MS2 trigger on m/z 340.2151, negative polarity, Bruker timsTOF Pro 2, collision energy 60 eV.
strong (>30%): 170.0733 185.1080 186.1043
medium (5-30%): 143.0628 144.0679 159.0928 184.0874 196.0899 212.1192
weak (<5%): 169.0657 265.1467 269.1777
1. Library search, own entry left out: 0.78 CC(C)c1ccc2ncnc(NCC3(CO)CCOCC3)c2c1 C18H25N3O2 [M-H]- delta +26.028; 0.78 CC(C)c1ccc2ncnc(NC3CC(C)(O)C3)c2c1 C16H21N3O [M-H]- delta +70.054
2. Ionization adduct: [M-H]-
3. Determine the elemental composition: C19H27N5O
4. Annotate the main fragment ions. 212.1192 C13H14N3-; 186.1043 C11H12N3-; 185.1080 C12H13N2-; 170.0733 C10H8N3-; 159.0928 C10H11N2-
5. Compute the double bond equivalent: 9
6. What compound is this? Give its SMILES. C1CC(Nc2ncnc3ccc(C(C)C)cc23)CCN1CC(=O)NC
